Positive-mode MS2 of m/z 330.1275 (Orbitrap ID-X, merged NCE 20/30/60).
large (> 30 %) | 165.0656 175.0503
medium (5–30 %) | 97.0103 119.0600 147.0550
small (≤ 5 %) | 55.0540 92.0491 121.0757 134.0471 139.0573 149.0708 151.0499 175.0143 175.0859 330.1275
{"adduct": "[M+H]+", "candidate_formulas": "C9H21ClFN7OS (+0.4 ppm), C10H19N9S2 (-0.8 ppm), C13H22ClF2NO4 (-1.0 ppm), C17H19N3O2S (+1.3 ppm), C14H23ClF3NS (+3.2 ppm); 24 CHNOPSFCl formulas within 5 ppm", "formula": "C17H19N3O2S", "precursor_ion": "C17H20N3O2S+", "groups": "amide; benzene ring; thiophene; imidazole", "smiles": "C(NC(=O)c1ccc2[nH]c(=O)n(C)c2c1)C(C)Cc1cccs1"}
